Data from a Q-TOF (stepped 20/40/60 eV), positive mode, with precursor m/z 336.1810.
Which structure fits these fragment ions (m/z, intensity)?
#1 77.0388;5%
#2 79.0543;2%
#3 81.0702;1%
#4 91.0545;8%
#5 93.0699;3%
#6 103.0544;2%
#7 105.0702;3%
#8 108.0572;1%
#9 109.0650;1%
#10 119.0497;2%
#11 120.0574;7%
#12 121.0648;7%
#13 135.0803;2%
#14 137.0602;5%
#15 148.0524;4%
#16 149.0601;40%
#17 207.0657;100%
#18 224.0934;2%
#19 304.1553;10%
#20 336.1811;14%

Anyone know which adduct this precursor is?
[M+H]+
Neutral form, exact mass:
335.1733
Ion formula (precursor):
C18H26NO5+
Fragment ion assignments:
304.1553 C17H22NO4+; 207.0657 C11H11O4+; 149.0601 C9H9O2+; 120.0574 C8H8O+; 91.0545 C7H7+
Interpret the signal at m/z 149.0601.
C9H9O2+
Which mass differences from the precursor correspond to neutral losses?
CH4O (methanol) to 304.1553
Can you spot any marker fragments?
77.0388 = phenyl
Formula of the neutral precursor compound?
C18H25NO5
What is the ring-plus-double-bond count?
7
What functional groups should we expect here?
carboxylic acid, amide, methoxy, benzene ring
Compound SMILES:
COC1CCCCC1NC(=O)c1cc(C)c(OCC(=O)O)c(C)c1
Proper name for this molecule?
2-(4-{[(1S,2S)-2-methoxycyclohexyl]carbamoyl}-2,6-dimethylphenoxy)acetic acid
